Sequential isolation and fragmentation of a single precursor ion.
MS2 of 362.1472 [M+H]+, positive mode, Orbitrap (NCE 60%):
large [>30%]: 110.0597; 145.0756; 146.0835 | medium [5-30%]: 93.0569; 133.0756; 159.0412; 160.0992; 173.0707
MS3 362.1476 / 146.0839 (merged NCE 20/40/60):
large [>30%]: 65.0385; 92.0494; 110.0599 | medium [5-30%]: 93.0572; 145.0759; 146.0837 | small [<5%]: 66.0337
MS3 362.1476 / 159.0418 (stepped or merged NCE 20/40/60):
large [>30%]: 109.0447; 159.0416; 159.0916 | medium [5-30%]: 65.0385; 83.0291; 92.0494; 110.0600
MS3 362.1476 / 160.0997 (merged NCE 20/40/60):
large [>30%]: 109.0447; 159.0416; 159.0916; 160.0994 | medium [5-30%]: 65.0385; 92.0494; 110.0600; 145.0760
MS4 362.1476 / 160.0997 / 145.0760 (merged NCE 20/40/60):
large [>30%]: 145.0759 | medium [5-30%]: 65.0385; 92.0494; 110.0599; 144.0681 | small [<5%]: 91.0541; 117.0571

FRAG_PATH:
C19H19F3N3O+, minus C10H9F3NO gives C9H10N2+
C19H19F3N3O+, minus C11H13N3O gives C8H6F3+
Q: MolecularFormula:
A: C19H18F3N3O
Q: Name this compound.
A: N,2,7-trimethyl-N-[3-(trifluoromethyl)benzyl]imidazo[1,2-a]pyridine-3-carboxamide
Q: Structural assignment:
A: Cc1ccn2c(C(=O)N(C)Cc3cccc(C(F)(F)F)c3)c(C)nc2c1
